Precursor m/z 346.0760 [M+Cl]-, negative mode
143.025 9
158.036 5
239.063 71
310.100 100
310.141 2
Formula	C17H14FN3O2
Fragments	310.100 C17H13FN3O2-, 158.036 C8H4N3O-, 143.025 C8H3N2O-
Groups	amide, benzene ring, aryl fluoride
Smiles	CCc1nnc(-c2ccc(NC(=O)c3ccc(F)cc3)cc2)o1
Instrument	Orbitrap ID-X
Collision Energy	NCE 15/20/60 merged
